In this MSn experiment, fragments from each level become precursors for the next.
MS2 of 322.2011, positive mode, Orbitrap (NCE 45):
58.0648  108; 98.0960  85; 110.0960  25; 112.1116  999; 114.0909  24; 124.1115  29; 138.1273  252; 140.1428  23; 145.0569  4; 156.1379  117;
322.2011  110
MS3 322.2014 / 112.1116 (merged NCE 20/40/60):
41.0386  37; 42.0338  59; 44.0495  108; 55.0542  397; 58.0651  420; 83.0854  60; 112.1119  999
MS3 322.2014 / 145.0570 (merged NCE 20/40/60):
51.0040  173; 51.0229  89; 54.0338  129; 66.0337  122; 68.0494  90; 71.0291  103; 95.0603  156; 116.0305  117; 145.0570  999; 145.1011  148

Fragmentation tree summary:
C18H28NO4+, minus C11H14O4 gives C7H14N+
Q: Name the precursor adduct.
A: [M+H]+
Q: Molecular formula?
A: C18H27NO4
Q: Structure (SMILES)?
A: COc1cc(C(C)=O)ccc1OCC(O)CN1CCCCCC1
